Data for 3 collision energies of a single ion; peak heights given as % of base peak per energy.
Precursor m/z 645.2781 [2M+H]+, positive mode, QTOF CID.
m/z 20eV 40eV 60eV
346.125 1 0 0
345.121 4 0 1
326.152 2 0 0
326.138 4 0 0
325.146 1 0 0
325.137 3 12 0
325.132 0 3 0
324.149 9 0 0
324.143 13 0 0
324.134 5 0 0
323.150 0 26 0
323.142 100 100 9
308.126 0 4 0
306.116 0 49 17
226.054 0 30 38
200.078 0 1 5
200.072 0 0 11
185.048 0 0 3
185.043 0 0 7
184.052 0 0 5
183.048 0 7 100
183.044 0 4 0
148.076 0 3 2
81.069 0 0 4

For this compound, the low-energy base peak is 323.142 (C16H23N2O3S+) and the high-energy base peak is 183.048 (C9H11O2S+).
- What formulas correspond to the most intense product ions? 323.142 C16H23N2O3S+; 306.116 C16H20NO3S+; 226.054 C10H12NO3S+; 183.048 C9H11O2S+
- Give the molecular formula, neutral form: C16H22N2O3S
- Proposed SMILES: CS(=O)(=O)c1ccccc1CCNC(=O)C1CC(N)C2CC12
